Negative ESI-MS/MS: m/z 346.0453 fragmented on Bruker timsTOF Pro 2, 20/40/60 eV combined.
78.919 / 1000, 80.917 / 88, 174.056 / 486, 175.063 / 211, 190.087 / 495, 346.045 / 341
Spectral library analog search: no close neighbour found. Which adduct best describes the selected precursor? [M-H]-. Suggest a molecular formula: C17H18BrNO2. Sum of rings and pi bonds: 9. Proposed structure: CC(C)(C)c1ccc(O)c(NC(=O)c2ccccc2Br)c1.
